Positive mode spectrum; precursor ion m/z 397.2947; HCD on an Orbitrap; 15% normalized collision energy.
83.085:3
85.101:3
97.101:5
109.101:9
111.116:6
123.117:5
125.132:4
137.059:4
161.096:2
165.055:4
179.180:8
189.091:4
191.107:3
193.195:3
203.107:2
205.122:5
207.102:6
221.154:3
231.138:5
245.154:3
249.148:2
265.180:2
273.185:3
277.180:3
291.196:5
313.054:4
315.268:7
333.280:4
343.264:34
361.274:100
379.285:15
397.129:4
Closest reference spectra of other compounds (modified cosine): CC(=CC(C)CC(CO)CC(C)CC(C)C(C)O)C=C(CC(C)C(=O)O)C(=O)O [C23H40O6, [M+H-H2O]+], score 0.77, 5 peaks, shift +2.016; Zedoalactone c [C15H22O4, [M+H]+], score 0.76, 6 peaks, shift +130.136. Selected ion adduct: [M+H]+. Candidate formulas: C21H42F2O2S (+0.2 ppm), C23H40O5 (-0.4 ppm), C24H36N4O (-3.8 ppm); 14 CHNOPSFCl formulas within 5 ppm. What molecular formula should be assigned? C23H40O5. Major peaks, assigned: 379.285 C23H39O4+; 361.274 C23H37O3+; 343.264 C23H35O2+; 179.180 C13H23+; 109.101 C8H13+. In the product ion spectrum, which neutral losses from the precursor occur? H2O (water) to 379.285; H4O2 (two waters) to 361.274. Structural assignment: CC(=CC(C)CC(CO)CC(C)CC(C)CC)C=C(CC(C)C(=O)O)C(=O)O. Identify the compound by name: Radiclonic acid.
